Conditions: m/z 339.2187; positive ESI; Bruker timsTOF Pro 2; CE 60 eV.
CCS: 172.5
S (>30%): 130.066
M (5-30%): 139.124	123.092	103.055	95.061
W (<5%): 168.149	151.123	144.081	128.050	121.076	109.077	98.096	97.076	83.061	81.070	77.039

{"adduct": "[M+H]+", "neutral_mass": "338.2107", "precursor_ion": "C20H27N4O+", "fragments": "130.066 C9H8N+, 123.092 C7H11N2+, 95.061 C5H7N2+", "formula": "C20H26N4O", "groups": "amide, benzene ring, indole, pyrazole", "smiles": "CC(C)C(CNC(=O)CCc1c[nH]c2ccccc12)c1ccnn1C"}
